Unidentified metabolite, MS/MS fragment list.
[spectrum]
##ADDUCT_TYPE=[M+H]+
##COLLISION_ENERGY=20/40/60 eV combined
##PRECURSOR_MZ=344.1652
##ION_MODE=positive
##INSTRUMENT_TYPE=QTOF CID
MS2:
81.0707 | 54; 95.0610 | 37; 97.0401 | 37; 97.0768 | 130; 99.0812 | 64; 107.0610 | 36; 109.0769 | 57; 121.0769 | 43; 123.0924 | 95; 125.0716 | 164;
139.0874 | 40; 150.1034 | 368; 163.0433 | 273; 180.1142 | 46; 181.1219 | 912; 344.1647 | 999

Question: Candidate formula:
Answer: C15H25N3O4S
Question: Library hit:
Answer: 2-(1-ethyl-1H-pyrazol-4-yl)-4-[(oxan-4-yl)methanesulfonyl]morpholine
Question: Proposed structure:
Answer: CCn1cc(C2CN(S(=O)(=O)CC3CCOCC3)CCO2)cn1
